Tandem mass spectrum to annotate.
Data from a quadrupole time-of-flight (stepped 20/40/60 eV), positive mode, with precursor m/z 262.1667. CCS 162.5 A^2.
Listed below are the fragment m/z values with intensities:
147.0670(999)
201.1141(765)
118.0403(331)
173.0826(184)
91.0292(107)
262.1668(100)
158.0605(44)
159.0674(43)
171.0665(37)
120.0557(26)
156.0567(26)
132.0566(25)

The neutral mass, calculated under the [M+H]+ assumption, is 262.1667 - 1.0073 = 261.1594 Da.
A 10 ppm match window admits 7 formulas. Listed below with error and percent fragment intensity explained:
C13H19N5O +1.8 ppm, 98%
C11H24N3O2P -4.6 ppm, 80%
C12H24ClN3O -5.2 ppm, 78%
C12H23NO5 +6.9 ppm, 75%
Record: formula C13H19N5O; mass accuracy +1.8 ppm; RDBE 7; chosen by fragment support.
Working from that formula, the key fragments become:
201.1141 C11H13N4+, loss of C2H7NO
173.0826 C9H9N4+, loss of C4H11NO
171.0665 C9H7N4+, loss of C4H13NO
159.0674 C8H7N4+, loss of C5H13NO
147.0670 C7H7N4+, loss of C6H13NO
118.0403 C6H4N3+, loss of C7H16N2O
91.0292 C5H3N2+, loss of C8H17N3O
Identity: 2-amino-6-{4-[(2-hydroxyethyl)amino]piperidin-1-yl}pyridine-3-carbonitrile, C13H19N5O, structure N#Cc1ccc(N2CCC(NCCO)CC2)nc1N.
